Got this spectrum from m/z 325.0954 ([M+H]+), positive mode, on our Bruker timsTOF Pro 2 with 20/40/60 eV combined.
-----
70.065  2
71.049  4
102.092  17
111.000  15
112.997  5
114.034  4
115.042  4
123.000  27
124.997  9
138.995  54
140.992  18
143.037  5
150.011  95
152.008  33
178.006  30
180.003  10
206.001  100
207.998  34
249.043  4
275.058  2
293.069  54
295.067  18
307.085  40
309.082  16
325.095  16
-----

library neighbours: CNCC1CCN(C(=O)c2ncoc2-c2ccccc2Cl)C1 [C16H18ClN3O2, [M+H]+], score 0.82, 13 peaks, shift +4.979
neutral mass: 324.0877
formula: C15H17ClN2O4
fragments: 307.085 C15H16ClN2O3+; 293.069 C14H14ClN2O3+; 206.001 C10H5ClNO2+; 178.006 C9H5ClNO+; 150.011 C8H5ClN+
smiles: COCC(O)CN(C)C(=O)c1ncoc1-c1ccccc1Cl
name: 5-(2-chlorophenyl)-N-(2-hydroxy-3-methoxypropyl)-N-methyl-1,3-oxazole-4-carboxamide
